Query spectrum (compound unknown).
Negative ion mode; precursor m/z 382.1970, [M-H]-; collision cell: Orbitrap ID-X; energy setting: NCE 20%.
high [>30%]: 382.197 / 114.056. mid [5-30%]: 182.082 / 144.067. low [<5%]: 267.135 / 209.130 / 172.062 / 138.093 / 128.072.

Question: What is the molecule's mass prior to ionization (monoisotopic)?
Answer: 383.2056
Question: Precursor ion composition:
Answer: C18H28N3O6-
Question: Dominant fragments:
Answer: 267.135 C13H19N2O4-, 209.130 C11H17N2O2-, 182.082 C9H12NO3-, 144.067 C6H10NO3-, 114.056 C5H8NO2-
Question: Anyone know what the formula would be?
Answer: C18H29N3O6
Question: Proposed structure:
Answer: CCCNC(=O)C1OC1C(=O)NC(C(=O)N1CCCC1C(=O)O)C(C)CC
